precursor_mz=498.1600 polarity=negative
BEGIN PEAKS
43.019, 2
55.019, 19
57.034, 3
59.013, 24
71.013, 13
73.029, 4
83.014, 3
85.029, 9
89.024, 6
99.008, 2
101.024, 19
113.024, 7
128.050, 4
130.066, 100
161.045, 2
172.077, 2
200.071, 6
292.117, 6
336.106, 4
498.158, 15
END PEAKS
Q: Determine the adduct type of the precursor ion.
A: [M-H]-
Q: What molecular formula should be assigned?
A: C22H29NO12
Q: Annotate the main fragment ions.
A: 292.117 C15H18NO5-; 130.066 C9H8N-; 113.024 C5H5O3-; 101.024 C4H5O3-; 85.029 C4H5O2-; 71.013 C3H3O2-; 59.013 C2H3O2-; 55.019 C3H3O-
Q: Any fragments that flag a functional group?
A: 113.024 = hexuronic-acid or hexose ring fragment; 59.013 = acetate or sugar cross-ring ion
Q: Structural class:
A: 1-pyranosylindoles
Q: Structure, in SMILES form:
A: O=C(O)Cc1cn(C2OC(CO)C(O)C(O)C2OC2OC(CO)C(O)C(O)C2O)c2ccccc12
Q: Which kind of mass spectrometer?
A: Orbitrap ID-X, MSn scans merged into one pseudo-MS2
Q: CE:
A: stepped or merged NCE 20/40/45/60
